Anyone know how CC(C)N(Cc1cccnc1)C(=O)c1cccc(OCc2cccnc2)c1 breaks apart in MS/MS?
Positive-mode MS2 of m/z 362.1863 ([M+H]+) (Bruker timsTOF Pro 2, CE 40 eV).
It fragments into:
92.0504 (0.34)
93.0578 (0.38)
94.0659 (0.08)
107.0606 (0.04)
121.0291 (0.28)
149.1070 (0.04)
156.0809 (0.09)
178.0868 (0.04)
184.0768 (0.10)
184.1008 (0.07)
185.1071 (0.04)
211.0866 (0.05)
212.0712 (1.00)
227.0818 (0.05)
228.0910 (0.10)
320.1394 (0.06)
CCS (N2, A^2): 181.7
